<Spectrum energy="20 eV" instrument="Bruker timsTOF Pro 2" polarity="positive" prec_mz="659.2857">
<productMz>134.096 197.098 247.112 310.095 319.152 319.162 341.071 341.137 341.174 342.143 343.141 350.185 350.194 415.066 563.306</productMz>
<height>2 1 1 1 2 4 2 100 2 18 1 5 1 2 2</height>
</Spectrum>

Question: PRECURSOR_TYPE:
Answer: [2M+Na]+
Question: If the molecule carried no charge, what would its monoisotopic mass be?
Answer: 318.1481
Question: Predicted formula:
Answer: C19H18N4O
Question: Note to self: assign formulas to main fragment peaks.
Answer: 341.137 C19H18N4NaO+
Question: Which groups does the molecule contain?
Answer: amide; benzene ring
Question: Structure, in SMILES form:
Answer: Cn1cnnc1-c1ccccc1NC(=O)C1CC1c1ccccc1
